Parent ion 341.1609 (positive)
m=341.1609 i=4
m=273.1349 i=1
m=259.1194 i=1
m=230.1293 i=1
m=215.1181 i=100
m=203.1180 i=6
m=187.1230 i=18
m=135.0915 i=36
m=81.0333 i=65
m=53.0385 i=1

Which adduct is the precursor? [M+H]+
Formulas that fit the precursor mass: C18H20N4O3 (+0.2 ppm), C10H21F5N4O3 (+0.7 ppm), C12H26Cl2N6O (-2.6 ppm); 26 CHNOPSFCl formulas within 5 ppm
Which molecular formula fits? C18H20N4O3
Ion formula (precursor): C18H21N4O3+
Which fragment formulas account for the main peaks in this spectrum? 215.1181 C13H15N2O+; 135.0915 C8H11N2+; 81.0333 C5H5O+
2D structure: c1(CN(Cc2cc(C3CC3)n(C)n2)C(=O)c2cc(C)on2)ccco1
Which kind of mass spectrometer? Orbitrap ID-X
Collision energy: 20% (normalized)
